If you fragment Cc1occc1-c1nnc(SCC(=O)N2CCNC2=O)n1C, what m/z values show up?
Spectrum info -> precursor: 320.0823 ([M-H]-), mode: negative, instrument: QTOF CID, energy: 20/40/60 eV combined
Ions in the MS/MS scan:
strong (>30%): 194.037 194.041 [C8H8N3OS-]
medium (5-30%): 107.039 120.058 [C6H6N3-] 194.045
weak (<5%): 193.041
Collision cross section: 170.4
